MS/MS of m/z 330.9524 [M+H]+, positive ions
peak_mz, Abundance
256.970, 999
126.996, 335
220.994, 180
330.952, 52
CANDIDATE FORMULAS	C12H8Cl2N2OS2 (-1.2 ppm), C7H5ClF2N4O3S2 (-2.6 ppm), C12H2Cl2F6 (+4.1 ppm), C13H3ClN4OS2 (+4.4 ppm); 32 CHNOPSFCl formulas within 5 ppm
FORMULA	C12H8Cl2N2OS2
FRAGMENTS	256.970 C10H7Cl2N2S+, 220.994 C10H6ClN2S+, 126.996 C4H3N2OS+
SMILES	O=C1CSC(c2ccc(Cl)cc2Cl)N1c1nccs1
INSTRUMENT	Orbitrap ID-X
COLLISION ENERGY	NCE 30%
